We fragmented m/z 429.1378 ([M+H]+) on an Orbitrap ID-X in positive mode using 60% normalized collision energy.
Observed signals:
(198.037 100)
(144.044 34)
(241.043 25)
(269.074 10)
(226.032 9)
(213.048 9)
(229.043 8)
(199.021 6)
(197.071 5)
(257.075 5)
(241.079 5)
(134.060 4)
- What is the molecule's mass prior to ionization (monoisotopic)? 428.1307
- Precursor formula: C24H21N4O2S+
- Assigned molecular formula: C24H20N4O2S
- Identify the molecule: N-[(6-ETHYL-5-OXO-5,6-DIHYDROPYRIDO[2,3-B][1,5]BENZOTHIAZEPIN-9-YL)METHYL]-1H-INDOLE-4-CARBOXAMIDE
- Which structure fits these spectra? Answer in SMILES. CCN1C(=O)c2cccnc2Sc2cc(CNC(=O)c3cccc4[nH]ccc34)ccc21
